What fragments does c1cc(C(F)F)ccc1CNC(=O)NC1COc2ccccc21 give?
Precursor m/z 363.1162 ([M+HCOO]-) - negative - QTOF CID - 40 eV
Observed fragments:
+++ (over 30%): 93.0350, 134.0612, 181.0585. ++ (5 to 30%): 107.0508, 131.0375, 136.0572, 234.0940, 274.1045.
